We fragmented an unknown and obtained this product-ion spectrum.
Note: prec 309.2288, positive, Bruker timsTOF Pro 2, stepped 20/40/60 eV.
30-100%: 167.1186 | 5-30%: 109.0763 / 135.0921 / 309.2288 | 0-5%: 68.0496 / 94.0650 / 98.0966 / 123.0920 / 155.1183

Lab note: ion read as [M+H]+, so M = 309.2288 - 1.0073 = 308.2215 Da.
10 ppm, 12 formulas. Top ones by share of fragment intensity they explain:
C16H28N4O2 +1.0 ppm, 99%
C9H25FN10O +6.0 ppm, 7%
C12H24N10 +9.7 ppm, 28%
With C16H28N4O2, the peak at m/z 167.1186 becomes C9H15N2O+; with C12H24N10 it stays unassigned.
On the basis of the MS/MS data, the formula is C16H28N4O2 (+1.0 ppm; 5 rings and double bonds).
Top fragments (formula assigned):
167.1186 C9H15N2O+, loss of C7H14N2O
155.1183 C8H15N2O+, loss of C8H14N2O
135.0921 C8H11N2+, loss of C8H18N2O2
109.0763 C6H9N2+, loss of C10H20N2O2
98.0966 C6H12N+, loss of C10H17N3O2
Fragment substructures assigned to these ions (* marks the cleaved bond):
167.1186 *Cc1c(C)nn(CCOC)c1C
155.1183 *CNC(=O)CN1CCC(C)C1
135.0921 *CCn1nc(C)c(C*)c1C
98.0966 *CN1CCC(C)C1
All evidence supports C16H28N4O2 with the connectivity COCCn1nc(C)c(CNC(=O)CN2CCC(C)C2)c1C.
